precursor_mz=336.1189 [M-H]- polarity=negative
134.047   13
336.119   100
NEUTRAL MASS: 337.1263
CANDIDATE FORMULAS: C14H14F3N7 (-0.3 ppm), C14H22F2NO4P (+2.2 ppm), C15H19N3O6 (-3.6 ppm); 29 CHNOPSFCl formulas within 5 ppm
FORMULA: C14H14F3N7
SMILES: FC(F)(F)c1nc(CNc2ncnc3nc[nH]c23)c2n1CCCC2
INSTRUMENT: Orbitrap ID-X
COLLISION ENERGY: 20% (normalized)
